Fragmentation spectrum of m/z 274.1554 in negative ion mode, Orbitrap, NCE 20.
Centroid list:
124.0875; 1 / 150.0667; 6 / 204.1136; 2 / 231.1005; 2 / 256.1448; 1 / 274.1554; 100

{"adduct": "[M-H]-", "neutral_mass": "275.1634", "formula": "C15H21N3O2", "fragments": "150.0667 C7H8N3O-", "smiles": "c1(C(C)C)cc(C(=O)Nc2n[nH]c(CC)c2C)c(C)o1"}
